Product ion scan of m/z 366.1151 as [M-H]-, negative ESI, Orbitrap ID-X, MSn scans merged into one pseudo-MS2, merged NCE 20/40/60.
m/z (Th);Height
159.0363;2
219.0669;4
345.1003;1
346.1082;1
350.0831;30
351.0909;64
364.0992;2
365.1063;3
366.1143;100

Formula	C22H14FN5
Smiles	Cc1[nH]c2ccc(F)cc2c1-c1nc2c3cccnc3c3ncccc3c2[nH]1
